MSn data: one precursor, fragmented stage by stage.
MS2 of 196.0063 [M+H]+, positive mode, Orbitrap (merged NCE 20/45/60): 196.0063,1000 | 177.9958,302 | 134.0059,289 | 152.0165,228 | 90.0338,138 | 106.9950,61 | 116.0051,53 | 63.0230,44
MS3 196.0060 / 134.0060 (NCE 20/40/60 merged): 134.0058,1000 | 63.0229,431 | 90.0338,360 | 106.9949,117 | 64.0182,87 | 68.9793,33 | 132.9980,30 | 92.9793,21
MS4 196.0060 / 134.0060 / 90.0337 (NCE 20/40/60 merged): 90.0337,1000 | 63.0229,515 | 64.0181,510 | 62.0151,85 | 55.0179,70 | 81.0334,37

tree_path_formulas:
C8H6NO3S+, minus CH2O3 gives C7H4NS+, minus CS gives C6H4N+
{"formula": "C8H5NO3S", "smiles": "O=C(O)c1cc2cc[nH]c(=O)c2s1"}
